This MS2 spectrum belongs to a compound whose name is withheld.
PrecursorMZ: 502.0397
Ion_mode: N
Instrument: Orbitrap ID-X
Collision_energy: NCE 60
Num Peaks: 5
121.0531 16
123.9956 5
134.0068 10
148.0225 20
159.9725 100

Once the [M+HCOO]- adduct is accounted for, M = 502.0397 - 44.9982 = 457.0415 Da.
Within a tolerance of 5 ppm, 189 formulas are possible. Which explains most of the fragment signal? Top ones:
C19H10F6N3O2P 0.0 ppm, 100%
C18H7ClF3N9O +0.2 ppm, 100%
C20H10ClF6N3O -0.4 ppm, 100%
C22H17Cl2N3O2S -0.8 ppm, 100%
Explained-intensity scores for C22H17Cl2N3O2S and C19H10F6N3O2P are indistinguishable; the molecular formula is C22H17Cl2N3O2S (-0.8 ppm, RDBE 15).
Reading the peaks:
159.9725 C6H4Cl2N-, loss of C17H14N2O4S
148.0225 C8H6NS-, loss of C15H12Cl2N2O4
134.0068 C7H4NS-, loss of C16H14Cl2N2O4
123.9956 C6H3ClN-, loss of C17H15ClN2O4S
Likely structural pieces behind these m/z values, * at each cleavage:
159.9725 *Nc1ccc(Cl)c(Cl)c1
148.0225 *Cc1nc2ccccc2s1
134.0068 *c1nc2ccccc2s1
Taken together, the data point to diflapolin (C22H17Cl2N3O2S; Cc1cc(OCc2nc3ccccc3s2)ccc1NC(=O)Nc1ccc(Cl)c(Cl)c1).
